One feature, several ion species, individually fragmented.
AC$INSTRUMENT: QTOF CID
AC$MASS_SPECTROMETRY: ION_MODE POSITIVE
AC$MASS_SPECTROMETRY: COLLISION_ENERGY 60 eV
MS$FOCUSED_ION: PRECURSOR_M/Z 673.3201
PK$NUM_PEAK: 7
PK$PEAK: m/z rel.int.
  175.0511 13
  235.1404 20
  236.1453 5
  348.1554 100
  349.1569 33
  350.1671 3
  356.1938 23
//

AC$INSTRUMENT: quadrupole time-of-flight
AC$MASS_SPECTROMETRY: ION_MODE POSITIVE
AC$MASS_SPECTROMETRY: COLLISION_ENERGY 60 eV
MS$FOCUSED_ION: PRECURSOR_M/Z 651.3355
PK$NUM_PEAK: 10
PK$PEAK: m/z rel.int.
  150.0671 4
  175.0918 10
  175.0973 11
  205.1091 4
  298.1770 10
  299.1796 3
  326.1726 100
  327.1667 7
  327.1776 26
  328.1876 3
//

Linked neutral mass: 325.1654 from 673.3201 as [2M+Na]+; 325.1641 from 651.3355 as [2M+H]+
formula	C16H19N7O
fragments	from the [2M+H]+ precursor, 326.1726 C16H20N7O+, 298.1770 C15H20N7+, 205.1091 C10H13N4O+, 175.0973 C9H11N4+, 150.0671 C7H8N3O+
smiles	C(c1cnccn1)N(C)C(=O)c1cc(C(C)(C)C)n2ncnc2n1
